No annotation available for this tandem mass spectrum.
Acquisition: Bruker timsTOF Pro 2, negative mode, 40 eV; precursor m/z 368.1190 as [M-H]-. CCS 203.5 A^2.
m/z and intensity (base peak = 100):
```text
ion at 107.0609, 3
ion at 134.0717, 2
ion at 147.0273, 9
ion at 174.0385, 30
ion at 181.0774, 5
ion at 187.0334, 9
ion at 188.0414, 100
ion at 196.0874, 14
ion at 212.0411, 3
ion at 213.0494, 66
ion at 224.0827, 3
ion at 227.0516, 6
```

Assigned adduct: [M-H]-. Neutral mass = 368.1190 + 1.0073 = 369.1263 Da.
Accurate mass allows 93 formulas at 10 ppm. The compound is C18H19N5O2S (+0.9 ppm, 12 rings plus double bonds).
Major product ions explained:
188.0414 C10H8N2S-, loss of C8H10N3O2
187.0334 C10H7N2S-, loss of C8H11N3O2
174.0385 C10H8NS-, loss of C8H10N4O2
107.0609 C6H7N2-, loss of C12H11N3O2S
Bond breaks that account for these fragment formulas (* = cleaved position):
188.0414 *Nc1nc(-c2ccc(C)cc2)cs1
187.0334 *Nc1nc(-c2ccc(C)cc2)cs1
174.0385 *c1nc(-c2ccc(C)cc2)cs1
Structure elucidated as Cc1ccc(-c2csc(NC(=O)c3cn(CC4(C)COC4)nn3)n2)cc1; its formula is C18H19N5O2S.
